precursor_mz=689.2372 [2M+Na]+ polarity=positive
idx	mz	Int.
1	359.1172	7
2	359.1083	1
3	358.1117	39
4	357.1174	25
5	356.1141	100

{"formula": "C17H20ClN3O2", "instrument": "Bruker timsTOF Pro 2", "collision_energy": "20 eV", "ccs": "260.6"}
